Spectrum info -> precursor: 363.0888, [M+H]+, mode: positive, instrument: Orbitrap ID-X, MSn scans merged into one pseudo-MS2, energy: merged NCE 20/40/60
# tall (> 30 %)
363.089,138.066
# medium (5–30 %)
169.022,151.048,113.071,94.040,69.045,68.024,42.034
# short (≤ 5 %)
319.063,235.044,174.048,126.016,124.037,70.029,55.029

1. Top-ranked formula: C11H12F6N4O3
2. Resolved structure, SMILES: FC(F)(F)COc1nc(OCC(F)(F)F)nc(N2CCOCC2)n1
